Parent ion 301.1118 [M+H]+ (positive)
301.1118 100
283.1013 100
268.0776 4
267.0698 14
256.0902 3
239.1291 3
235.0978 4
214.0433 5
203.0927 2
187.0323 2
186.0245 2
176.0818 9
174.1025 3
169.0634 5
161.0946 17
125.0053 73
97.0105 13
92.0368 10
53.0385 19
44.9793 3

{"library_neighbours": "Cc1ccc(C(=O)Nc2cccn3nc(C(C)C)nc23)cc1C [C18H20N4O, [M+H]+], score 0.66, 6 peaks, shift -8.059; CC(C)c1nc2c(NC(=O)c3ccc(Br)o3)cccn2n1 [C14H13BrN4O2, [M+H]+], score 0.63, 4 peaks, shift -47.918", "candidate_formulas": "C15H16N4OS (+0.1 ppm), C11H21FO6S (+0.8 ppm), C16H22Cl2O (-0.8 ppm), C10H16F4N4S (+4.5 ppm); 19 CHNOPSFCl formulas within 5 ppm", "formula": "C15H16N4OS", "fragments": "283.1013 C15H15N4S+, 267.0698 C14H11N4S+, 161.0946 C9H11N3+, 125.0053 C6H5OS+, 97.0105 C5H5S+", "name": "3-METHYL-N-[2-(PROPAN-2-YL)-[1,2,4]TRIAZOLO[1,5-A]PYRIDIN-8-YL]THIOPHENE-2-CARBOXAMIDE", "smiles": "O=C(Nc1cccn2nc(C(C)C)nc12)c1sccc1C", "instrument": "Orbitrap ID-X, MSn scans merged into one pseudo-MS2", "collision_energy": "merged NCE 20/30/40/60"}
